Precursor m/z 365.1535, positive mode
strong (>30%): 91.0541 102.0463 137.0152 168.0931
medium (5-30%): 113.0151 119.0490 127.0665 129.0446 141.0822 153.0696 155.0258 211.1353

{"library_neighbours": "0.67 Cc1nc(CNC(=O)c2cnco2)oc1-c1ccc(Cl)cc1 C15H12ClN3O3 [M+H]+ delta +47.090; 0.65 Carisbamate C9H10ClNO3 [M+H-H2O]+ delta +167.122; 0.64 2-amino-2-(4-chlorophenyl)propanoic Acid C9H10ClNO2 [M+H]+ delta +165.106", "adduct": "[M+H]+", "formula": "C18H22ClFN4O", "precursor_ion": "C18H23ClFN4O+", "diagnostic_ions": "91.0541 = benzyl/tropylium", "smiles": "CCc1ncnc(N2CCN(C(CO)c3ccc(Cl)cc3)CC2)c1F", "instrument": "Orbitrap ID-X", "collision_energy": "60% (normalized)"}
